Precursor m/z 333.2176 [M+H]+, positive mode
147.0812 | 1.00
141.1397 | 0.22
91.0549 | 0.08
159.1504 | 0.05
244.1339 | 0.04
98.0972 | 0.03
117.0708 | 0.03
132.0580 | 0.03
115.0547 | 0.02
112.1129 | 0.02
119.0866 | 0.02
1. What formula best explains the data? C19H28N2O3
2. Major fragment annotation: 147.0812 C10H11O+; 141.1397 C8H17N2+; 91.0549 C7H7+
3. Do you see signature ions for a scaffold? 91.0549 = benzyl/tropylium
4. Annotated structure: COc1ccc2c(c1)C(C(=O)N1CCN(CC(C)(C)O)CC1)CC2
5. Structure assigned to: 1-[4-(6-methoxy-2,3-dihydro-1H-indene-1-carbonyl)piperazin-1-yl]-2-methylpropan-2-ol
6. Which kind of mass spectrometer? Bruker timsTOF Pro 2
7. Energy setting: 40 eV
8. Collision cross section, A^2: 181.1
